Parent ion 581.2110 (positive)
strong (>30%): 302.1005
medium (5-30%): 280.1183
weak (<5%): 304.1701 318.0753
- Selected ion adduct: [2M+Na]+
- Elemental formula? C14H17NO5
- Label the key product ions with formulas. 302.1005 C14H17NNaO5+
- Instrument: Bruker timsTOF Pro 2
- Which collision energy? 20 eV
- Collision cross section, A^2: 220.5
